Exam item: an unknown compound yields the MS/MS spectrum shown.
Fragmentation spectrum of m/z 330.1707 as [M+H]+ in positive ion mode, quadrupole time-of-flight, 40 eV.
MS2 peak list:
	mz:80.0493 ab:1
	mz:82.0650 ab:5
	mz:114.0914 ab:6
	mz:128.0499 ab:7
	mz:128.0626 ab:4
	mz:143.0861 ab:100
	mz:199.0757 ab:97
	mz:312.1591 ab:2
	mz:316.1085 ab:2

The [M+H]+ assignment implies a neutral mass of 330.1707 - 1.0073 = 329.1634 Da.
Of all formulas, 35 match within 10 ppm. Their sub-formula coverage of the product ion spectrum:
C10H25FN5O4P +1.8 ppm, 95%
C19H23NO4 +2.2 ppm, 98%
C9H21F2N7O4 +3.4 ppm, 93%
C17H20FN5O -5.4 ppm, 55%
C12H20FN7O3 +6.9 ppm, 96%
Going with C19H23NO4 here - most fragments fit it, +2.2 ppm off, RDBE 9.
Proposed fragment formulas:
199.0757 C13H11O2+, loss of C6H13NO2
143.0861 C11H11+, loss of C8H13NO4
128.0626 C10H8+, loss of C9H16NO4
114.0914 C6H12NO+, loss of C13H12O3
82.0650 C5H8N+, loss of C14H16O4
Likely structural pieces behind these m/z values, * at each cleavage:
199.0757 *C(=O)c1ccc(-c2ccc(CC)cc2)o1
114.0914 *CC1CC(OC)CN1*
Name: [(2S,4S)-1-[5-(4-ethylphenyl)furan-2-carbonyl]-4-methoxypyrrolidin-2-yl]methanol; Formula: C19H23NO4; SMILES: N1(C(=O)c2ccc(-c3ccc(CC)cc3)o2)CC(OC)CC1CO
Other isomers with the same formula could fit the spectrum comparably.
